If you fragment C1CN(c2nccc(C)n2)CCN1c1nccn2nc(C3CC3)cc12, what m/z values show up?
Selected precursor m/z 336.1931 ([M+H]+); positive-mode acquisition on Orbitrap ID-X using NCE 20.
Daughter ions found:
abundant, 30-100%: 336.193 [C18H22N7+]
less abundant, 5-30%: 136.087 [C7H10N3+]	201.113 [C11H13N4+]
low abundance, 0-5%: 227.129 [C13H15N4+]
